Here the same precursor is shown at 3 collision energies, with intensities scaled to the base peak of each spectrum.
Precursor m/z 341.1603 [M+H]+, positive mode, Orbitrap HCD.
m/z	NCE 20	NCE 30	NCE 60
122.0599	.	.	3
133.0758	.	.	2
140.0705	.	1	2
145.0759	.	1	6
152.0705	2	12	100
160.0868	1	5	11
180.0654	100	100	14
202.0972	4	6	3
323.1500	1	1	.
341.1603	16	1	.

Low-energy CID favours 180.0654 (C9H10NO3+), whereas high-energy CID favours 152.0705 (C8H10NO2+).
Annotated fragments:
180.0654 C9H10NO3+; 160.0868 C9H10N3+; 152.0705 C8H10NO2+
Assigned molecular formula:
C18H20N4O3
Putative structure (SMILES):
COc1cn(CC(=O)NCc2nc3ccccc3n2C)c(C)cc1=O
